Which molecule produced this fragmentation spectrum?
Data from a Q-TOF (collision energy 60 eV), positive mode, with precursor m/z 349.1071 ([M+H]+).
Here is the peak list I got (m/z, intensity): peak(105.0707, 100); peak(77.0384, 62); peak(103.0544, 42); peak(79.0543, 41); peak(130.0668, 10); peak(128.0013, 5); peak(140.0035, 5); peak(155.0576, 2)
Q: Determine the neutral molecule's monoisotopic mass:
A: 348.0989
Q: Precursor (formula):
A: C16H18ClN4O3+
Q: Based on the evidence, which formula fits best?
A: C16H17ClN4O3
Q: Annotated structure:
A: O=C(O)CCNC(=O)c1nc(NCCc2ccccc2)ncc1Cl
